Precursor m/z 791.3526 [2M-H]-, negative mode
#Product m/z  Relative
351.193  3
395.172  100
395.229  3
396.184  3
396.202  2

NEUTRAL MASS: 396.1798
FORMULA: C21H24N4O4
PRECURSOR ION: C42H47N8O8-
INSTRUMENT: Bruker timsTOF Pro 2
COLLISION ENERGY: 20 eV
CCS: 272.4
